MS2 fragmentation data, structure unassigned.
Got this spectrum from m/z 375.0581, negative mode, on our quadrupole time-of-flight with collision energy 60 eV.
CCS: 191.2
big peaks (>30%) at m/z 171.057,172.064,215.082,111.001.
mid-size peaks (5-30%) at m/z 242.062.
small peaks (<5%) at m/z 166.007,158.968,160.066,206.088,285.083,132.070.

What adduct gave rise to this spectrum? [M-H]-. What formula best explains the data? C18H17ClN2O3S. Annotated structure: CC(=O)N1CCc2cc(NC(=O)CS(=O)c3ccc(Cl)cc3)ccc21.
